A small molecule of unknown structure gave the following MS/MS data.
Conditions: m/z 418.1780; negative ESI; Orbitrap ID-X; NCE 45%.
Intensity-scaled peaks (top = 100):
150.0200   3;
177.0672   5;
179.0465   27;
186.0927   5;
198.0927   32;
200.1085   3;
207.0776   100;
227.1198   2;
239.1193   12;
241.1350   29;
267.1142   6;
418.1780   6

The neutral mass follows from [M-H]- as 418.1780 + 1.0073 = 419.1853 Da.
Candidate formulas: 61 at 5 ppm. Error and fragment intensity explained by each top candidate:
C21H26FN3O5 -0.9 ppm, 100%
C24H25N3O4 +1.8 ppm, 100%
C14H23F2N9O4 +2.8 ppm, 100%
Result: C24H25N3O4 (+1.8 ppm, RDBE 14). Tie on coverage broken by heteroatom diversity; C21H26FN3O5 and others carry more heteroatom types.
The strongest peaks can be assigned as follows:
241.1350 C15H17N2O-, loss of C9H7NO3
239.1193 C15H15N2O-, loss of C9H9NO3
207.0776 C10H11N2O3-, loss of C14H13NO
198.0927 C13H12NO-, loss of C11H12N2O3
179.0465 C8H7N2O3-, loss of C16H17NO
Assigned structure Cc1cc(C)c2[nH]c3c(c(=O)c2c1)CN(CC(=O)Nc1ccc2c(c1)OCCO2)CC3; molecular formula C24H25N3O4.
